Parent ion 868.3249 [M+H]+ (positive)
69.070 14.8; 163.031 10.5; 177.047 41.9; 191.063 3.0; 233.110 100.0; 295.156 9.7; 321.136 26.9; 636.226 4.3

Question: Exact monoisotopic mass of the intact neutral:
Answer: 867.3181
Question: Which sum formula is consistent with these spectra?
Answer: C45H50ClN7O7S
Question: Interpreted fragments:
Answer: 233.110 C15H18Cl+; 69.070 C5H9+
Question: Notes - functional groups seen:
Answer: amide; tertiary amine; aniline nitrogen; nitro; sulfonamide; benzene ring; pyridine
Question: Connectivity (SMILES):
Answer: CC1(C)CCC(CN2CCN(c3ccc(C(=O)NS(=O)(=O)c4ccc(NCC5CCOCC5)c([N+](=O)[O-])c4)c(Oc4cnc5[nH]ccc5c4)c3)CC2)=C(c2ccc(Cl)cc2)C1
Question: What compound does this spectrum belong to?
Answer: Venetoclax
Question: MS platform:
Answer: Orbitrap ID-X
Question: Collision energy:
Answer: 20% (normalized)
